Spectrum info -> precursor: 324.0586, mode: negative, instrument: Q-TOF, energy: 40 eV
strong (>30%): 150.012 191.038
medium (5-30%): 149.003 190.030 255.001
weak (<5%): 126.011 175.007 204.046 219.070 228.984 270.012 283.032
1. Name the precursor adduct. [M-H]-
2. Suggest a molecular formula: C14H16ClN3O2S
3. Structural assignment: c1(S(=O)(=O)NC2(C)CC2)cnn(-c2ccc(Cl)cc2)c1C
